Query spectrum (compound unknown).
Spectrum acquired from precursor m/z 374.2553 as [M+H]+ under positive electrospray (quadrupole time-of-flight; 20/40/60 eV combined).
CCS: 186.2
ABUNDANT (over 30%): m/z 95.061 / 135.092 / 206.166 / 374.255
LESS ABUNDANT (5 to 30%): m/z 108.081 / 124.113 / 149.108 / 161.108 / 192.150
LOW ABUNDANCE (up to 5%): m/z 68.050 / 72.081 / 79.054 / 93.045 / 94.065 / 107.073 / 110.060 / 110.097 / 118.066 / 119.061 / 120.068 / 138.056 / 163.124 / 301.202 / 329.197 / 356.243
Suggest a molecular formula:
C20H31N5O2
Translate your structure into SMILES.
CCN1CCCC(CN(C)C(=O)Cc2c(C)noc2C)C1c1cnn(C)c1
